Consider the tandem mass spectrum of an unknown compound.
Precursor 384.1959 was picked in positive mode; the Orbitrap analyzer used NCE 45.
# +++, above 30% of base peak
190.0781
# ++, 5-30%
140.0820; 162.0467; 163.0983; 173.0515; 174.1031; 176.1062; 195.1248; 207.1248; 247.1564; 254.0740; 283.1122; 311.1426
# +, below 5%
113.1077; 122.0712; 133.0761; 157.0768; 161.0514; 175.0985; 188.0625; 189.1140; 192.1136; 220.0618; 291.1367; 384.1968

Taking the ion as [M+H]+, the neutral mass is 384.1959 - 1.0073 = 383.1886 Da.
Candidates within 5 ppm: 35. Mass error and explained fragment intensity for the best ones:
C16H23F2N7O2 +1.3 ppm, 94%
C19H22FN7O +4.3 ppm, 98%
C16H26FN7OS -4.5 ppm, 88%
Final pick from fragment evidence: C19H22FN7O, at +4.3 ppm, RDBE 12.
Subformula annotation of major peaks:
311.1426 C16H16FN6+, loss of C3H7NO
283.1122 C14H12FN6+, loss of C5H11NO
247.1564 C13H19N4O+, loss of C6H4FN3
195.1248 C9H15N4O+, loss of C10H8FN3
190.0781 C10H9FN3+, loss of C9H14N4O
174.1031 C10H12N3+, loss of C9H11FN4O
173.0515 C10H6FN2+, loss of C9H17N5O
163.0983 C8H11N4+, loss of C11H12FN3O
162.0467 C8H5FN3+, loss of C11H18N4O
Fragment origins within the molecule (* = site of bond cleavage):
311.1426 *c1nc(C)c(C)c(N2CCC(Nc3ncc(C#N)cc3F)C2)n1
247.1564 *C1CCN(c2nc(C(=O)N(C)C)nc(C)c2C)C1
195.1248 *N(*)c1nc(C(=O)N(C)C)nc(C)c1C
190.0781 *CCC(C*)Nc1ncc(C#N)cc1F
Final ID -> Cc1nc(C(=O)N(C)C)nc(N2CCC(Nc3ncc(C#N)cc3F)C2)c1C | C19H22FN7O
No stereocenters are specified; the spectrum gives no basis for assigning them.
